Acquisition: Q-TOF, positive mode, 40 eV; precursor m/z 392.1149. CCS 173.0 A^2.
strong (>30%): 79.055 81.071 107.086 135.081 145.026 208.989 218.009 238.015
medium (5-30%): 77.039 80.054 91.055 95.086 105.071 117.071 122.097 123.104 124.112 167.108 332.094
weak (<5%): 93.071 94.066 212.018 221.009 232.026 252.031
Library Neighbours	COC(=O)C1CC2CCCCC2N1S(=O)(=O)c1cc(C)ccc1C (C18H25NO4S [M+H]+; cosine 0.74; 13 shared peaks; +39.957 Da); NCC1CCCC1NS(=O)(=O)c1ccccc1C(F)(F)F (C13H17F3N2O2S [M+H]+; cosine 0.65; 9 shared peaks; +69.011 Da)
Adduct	[M+H]+
Formula	C17H20F3NO4S
Smiles	COC(=O)C1CC2CCCCC2N1S(=O)(=O)c1ccccc1C(F)(F)F
